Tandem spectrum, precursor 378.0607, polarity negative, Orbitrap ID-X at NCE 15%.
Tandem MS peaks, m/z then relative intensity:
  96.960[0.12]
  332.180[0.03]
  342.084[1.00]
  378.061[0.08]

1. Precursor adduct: [M+Cl]-
2. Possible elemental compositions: C13H15F2N5O2S (-0.4 ppm), C12H19F2NO6S (+3.5 ppm), C8H10F5N9O (-4.5 ppm); 39 CHNOPSFCl formulas within 5 ppm
3. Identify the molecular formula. C13H15F2N5O2S
4. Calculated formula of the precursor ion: C13H15ClF2N5O2S-
5. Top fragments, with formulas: 342.084 C13H14F2N5O2S-
6. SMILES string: N1(c2ncn[nH]2)CCN(S(=O)(=O)c2cccc(C(F)F)c2)CC1
